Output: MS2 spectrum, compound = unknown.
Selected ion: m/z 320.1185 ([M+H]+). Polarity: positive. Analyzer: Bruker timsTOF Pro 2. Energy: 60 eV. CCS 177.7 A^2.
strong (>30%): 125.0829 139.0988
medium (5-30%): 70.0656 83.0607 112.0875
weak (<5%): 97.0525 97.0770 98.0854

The [M+H]+ assignment implies a neutral mass of 320.1185 - 1.0073 = 319.1112 Da.
Within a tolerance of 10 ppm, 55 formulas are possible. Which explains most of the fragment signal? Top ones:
C9H12F3N9O -1.5 ppm, 100%
C12H11F2N9 +2.1 ppm, 100%
C11H15F6N3O -2.2 ppm, 100%
C14H17N5O2S +2.9 ppm, 100%
C10H17N5O7 -4.9 ppm, 100%
In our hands C14H17N5O2S and C12H11F2N9 covered the product ions equally; we went with C14H17N5O2S (+2.9 ppm, RDBE 9).
Fragment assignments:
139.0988 C6H11N4+, loss of C8H7NO2S
125.0829 C5H9N4+, loss of C9H9NO2S
112.0875 C5H10N3+, loss of C9H8N2O2S
97.0525 C3H5N4+, loss of C11H13NO2S
Cleaved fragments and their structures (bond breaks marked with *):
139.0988 *Nc1nc(C(C)C)nn1C
97.0525 *Nc1nc(*)nn1C
All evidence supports C14H17N5O2S with the connectivity Cc1cc(C#N)ccc1S(=O)(=O)Nc1nc(C(C)C)nn1C.
